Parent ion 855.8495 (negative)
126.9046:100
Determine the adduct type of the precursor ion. [M+Cl]-
What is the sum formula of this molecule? C19H26I3N3O9
Characteristic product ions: 126.9046 = iodide
What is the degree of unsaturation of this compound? 7
Molecule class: Benzene and substituted derivatives / Anilides
Substructure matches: amide; alcohol; benzene ring
Propose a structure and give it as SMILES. CC(=O)N(CC(O)CO)c1c(I)c(C(=O)NCC(O)CO)c(I)c(C(=O)NCC(O)CO)c1I
Which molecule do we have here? iohexol
Which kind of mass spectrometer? Orbitrap ID-X
Energy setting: merged NCE 20/30/60
